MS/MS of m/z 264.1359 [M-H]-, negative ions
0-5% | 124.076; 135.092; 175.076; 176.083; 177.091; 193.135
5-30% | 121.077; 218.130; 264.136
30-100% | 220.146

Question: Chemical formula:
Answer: C13H19N3O3
Question: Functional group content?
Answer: carboxylic acid; amide; pyrimidine
Question: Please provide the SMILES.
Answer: CCCN(CC(=O)O)C(=O)c1cncnc1C(C)C
Question: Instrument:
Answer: Bruker timsTOF Pro 2
Question: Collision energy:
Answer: 20 eV
Question: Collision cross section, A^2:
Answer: 163.4
